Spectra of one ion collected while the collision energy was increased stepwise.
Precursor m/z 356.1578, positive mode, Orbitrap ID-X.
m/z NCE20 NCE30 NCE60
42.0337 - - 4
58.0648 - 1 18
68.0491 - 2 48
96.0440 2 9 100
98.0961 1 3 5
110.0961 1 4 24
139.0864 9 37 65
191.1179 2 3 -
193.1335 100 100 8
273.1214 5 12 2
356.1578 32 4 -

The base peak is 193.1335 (C11H17N2O+) when the collision energy is low and 96.0440 (C5H6NO+) when it is high.
What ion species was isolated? [M+H]+
Deduce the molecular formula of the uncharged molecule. C17H20F3N3O2
Assigned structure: Cc1cc(CN2CCCC(COc3ncccc3C(F)(F)F)C2)on1
